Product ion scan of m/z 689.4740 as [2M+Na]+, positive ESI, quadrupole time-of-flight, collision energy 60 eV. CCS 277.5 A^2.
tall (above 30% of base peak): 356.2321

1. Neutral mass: 333.2416
2. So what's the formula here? C19H31N3O2
